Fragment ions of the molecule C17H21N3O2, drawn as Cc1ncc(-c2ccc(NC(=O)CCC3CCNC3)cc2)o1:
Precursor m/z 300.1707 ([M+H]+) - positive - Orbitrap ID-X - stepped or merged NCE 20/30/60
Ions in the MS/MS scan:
#ProductMz	Relative	ion
82.065	999	C5H8N+
126.091	574	C7H12NO+
300.171	376	C17H22N3O2+
175.087	290	C10H11N2O+
173.071	43	C10H9N2O+
80.049	43	C5H6N+
133.076	37	C8H9N2+
67.041	31	C4H5N+
